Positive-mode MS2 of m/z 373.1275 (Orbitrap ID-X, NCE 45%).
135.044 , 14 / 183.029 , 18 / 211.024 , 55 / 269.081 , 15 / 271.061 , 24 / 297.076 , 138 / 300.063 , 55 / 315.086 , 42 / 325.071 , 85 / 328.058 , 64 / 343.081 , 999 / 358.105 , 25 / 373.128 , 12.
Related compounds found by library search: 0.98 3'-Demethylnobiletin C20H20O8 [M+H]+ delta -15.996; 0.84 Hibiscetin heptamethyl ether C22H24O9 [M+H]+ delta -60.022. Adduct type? [M+H]+. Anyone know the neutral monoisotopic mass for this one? 372.1209. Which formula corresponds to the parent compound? C20H20O7. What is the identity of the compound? Tangeretin. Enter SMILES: COc1ccc(-c2cc(=O)c3c(OC)c(OC)c(OC)c(OC)c3o2)cc1. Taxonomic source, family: Rutaceae.
